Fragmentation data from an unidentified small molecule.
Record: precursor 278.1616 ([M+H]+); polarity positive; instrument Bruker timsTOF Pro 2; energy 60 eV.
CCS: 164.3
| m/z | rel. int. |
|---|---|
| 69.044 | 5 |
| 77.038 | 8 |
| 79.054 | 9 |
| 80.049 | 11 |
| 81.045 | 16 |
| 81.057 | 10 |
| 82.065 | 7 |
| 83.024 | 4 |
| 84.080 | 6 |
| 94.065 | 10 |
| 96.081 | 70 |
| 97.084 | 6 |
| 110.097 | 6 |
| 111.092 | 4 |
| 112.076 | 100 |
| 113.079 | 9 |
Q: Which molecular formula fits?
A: C13H19N5O2
Q: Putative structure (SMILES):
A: Cc1noc(CC2(O)CCCN(Cc3ncc[nH]3)C2)n1
Q: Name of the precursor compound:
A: 1-[(1H-imidazol-2-yl)methyl]-3-[(3-methyl-1,2,4-oxadiazol-5-yl)methyl]piperidin-3-ol
